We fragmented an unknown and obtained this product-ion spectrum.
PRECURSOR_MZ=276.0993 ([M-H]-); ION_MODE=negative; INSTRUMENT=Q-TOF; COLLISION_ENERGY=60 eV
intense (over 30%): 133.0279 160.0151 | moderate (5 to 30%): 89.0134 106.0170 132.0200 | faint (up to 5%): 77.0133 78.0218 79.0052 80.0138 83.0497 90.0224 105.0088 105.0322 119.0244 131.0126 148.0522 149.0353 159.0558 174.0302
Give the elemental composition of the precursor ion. C13H14N3O4-
So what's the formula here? C13H15N3O4
Equivalents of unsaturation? 8
Structure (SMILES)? Cc1noc2ncc(NC(=O)CC(C)CC(=O)O)cc12
